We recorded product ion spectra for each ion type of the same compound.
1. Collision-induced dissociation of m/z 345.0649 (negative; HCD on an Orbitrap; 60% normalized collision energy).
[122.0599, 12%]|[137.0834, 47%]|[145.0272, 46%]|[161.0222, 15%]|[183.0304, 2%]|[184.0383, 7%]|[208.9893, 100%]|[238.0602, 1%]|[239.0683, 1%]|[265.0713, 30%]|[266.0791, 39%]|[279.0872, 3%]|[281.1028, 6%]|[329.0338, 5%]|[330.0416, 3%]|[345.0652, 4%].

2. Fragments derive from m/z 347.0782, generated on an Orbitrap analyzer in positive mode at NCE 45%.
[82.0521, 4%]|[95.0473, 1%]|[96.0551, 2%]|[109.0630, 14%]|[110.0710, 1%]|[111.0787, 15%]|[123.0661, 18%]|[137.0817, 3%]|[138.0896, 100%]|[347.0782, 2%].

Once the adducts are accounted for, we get 346.0722 from 345.0649 as [M-H]-; 346.0709 from 347.0782 as [M+H]+.
Elemental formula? C13H13F3N4O2S. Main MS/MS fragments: from the [M-H]- precursor, 329.0338 C12H8F3N4O2S-, 208.9893 C7H4F3O2S-, 145.0272 C7H4F3-, 137.0834 C6H9N4-, 122.0599 C5H6N4-. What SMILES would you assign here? CN(C)c1ncc(NS(=O)(=O)c2cccc(C(F)(F)F)c2)cn1.
